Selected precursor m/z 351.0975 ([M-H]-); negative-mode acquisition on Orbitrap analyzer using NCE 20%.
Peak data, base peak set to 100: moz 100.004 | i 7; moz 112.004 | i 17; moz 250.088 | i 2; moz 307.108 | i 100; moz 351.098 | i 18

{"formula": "C19H16N2O5", "smiles": "Cc1nc(C(=O)NCC(=O)O)c(O)c2ccc(Oc3ccccc3)cc12", "name": "Roxadustat"}
